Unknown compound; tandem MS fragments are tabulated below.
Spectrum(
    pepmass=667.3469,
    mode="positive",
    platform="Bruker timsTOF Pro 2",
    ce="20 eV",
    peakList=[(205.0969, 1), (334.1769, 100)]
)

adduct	[2M+H]+
formula	C17H23N3O4
groups	carboxylic acid, amide, tertiary amine, pyridine
smiles	C1CC1CN(CC(=O)O)C1CC(NC(=O)c2ccc(C)[nH]c2=O)C1
name	2-[(cyclopropylmethyl)[3-(6-methyl-2-oxo-1,2-dihydropyridine-3-amido)cyclobutyl]amino]acetic acid
